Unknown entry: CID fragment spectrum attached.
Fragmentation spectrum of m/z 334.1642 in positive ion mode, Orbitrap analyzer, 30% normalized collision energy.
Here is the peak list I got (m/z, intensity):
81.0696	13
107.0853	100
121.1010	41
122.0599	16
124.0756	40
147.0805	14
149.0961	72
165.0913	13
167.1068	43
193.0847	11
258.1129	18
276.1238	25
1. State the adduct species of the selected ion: [M+H]+
2. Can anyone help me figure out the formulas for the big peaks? 167.1068 C10H15O2+; 149.0961 C10H13O+; 124.0756 C7H10NO+; 121.1010 C9H13+; 107.0853 C8H11+
3. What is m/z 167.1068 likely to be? C10H15O2+
4. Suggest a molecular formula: C18H23NO5
5. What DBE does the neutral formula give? 8
6. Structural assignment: COc1ccc(NC(=O)C2CC(=O)OC23CCOC(C)(C)C3)cc1
